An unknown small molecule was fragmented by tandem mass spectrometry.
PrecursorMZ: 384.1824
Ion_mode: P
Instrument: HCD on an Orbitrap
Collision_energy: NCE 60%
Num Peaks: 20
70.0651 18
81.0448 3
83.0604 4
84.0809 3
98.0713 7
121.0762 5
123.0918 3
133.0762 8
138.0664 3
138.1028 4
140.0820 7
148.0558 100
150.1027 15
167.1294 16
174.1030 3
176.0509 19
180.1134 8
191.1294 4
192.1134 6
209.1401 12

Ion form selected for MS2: [M+H]+. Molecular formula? C20H22FN5O2. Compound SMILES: CC(=O)Nc1cn[nH]c1C1CCCN(C(=O)Cc2c[nH]c3cc(F)ccc23)C1.
